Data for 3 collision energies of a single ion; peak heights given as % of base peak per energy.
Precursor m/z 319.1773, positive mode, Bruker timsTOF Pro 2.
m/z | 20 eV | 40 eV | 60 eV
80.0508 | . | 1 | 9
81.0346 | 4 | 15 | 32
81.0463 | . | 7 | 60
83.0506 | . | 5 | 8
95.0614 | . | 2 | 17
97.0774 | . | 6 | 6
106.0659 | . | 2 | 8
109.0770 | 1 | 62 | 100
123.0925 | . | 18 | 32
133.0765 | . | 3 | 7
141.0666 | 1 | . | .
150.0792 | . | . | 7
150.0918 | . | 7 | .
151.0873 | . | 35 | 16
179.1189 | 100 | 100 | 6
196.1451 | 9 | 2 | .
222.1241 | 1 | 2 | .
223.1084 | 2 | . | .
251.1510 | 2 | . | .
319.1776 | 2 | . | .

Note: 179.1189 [C10H15N2O+] is the top peak at low CE, replaced by 109.0770 [C6H9N2+] once the energy is high.
Adduct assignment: [M+H]+
Base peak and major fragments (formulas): 179.1189 C10H15N2O+, 151.0873 C8H11N2O+, 123.0925 C7H11N2+, 109.0770 C6H9N2+, 95.0614 C5H7N2+, 81.0463 C4H5N2+, 81.0346 C5H5O+
So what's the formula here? C16H22N4O3
Canonical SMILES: n1(CC)cc(C2OCCCC2NC(=O)NCc2ccco2)cn1
